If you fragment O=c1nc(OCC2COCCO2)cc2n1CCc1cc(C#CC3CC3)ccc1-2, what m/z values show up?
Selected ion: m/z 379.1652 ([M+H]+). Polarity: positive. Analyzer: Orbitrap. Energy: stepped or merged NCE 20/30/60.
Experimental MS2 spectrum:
>30%	57.033 [C3H5O+],101.060 [C5H9O2+],279.113 [C17H15N2O2+],379.165 [C22H23N2O4+]
5-30%	45.033 [C2H5O+],194.097,236.108
<5%	59.049 [C3H7O+],75.044 [C3H7O2+],208.113
